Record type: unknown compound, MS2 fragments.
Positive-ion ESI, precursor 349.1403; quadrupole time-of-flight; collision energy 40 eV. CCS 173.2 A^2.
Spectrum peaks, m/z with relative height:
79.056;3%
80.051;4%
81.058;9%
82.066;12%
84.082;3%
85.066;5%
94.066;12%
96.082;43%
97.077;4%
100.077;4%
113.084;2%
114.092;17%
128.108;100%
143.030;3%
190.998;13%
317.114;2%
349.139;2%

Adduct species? [M+H]+
Exact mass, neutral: 348.1319
Precursor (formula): C15H23F2N2O3S+
m/z 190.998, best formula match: C7H5F2O2S+
Write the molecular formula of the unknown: C15H22F2N2O3S
Deduced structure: COC1CC(CN(C)S(=O)(=O)c2cc(C)c(F)cc2F)N(C)C1
Compound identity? 2,4-difluoro-N-{[(2S,4S)-4-methoxy-1-methylpyrrolidin-2-yl]methyl}-N,5-dimethylbenzene-1-sulfonamide
